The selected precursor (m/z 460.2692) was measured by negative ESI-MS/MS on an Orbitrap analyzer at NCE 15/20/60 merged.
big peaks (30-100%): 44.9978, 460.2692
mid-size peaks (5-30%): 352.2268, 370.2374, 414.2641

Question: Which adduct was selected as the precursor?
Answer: [M+HCOO]-
Question: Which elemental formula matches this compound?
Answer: C25H37NO4
Question: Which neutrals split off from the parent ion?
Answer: CH2O2 (formic acid from the adduct) to 414.2641
Question: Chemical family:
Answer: Lipids and lipid-like molecules > Fatty Acyls > Eicosanoids
Question: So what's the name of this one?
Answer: Bimatoprost
Question: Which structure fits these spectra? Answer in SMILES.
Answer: CCNC(=O)CCCC=CCC1C(O)CC(O)C1C=CC(O)CCc1ccccc1
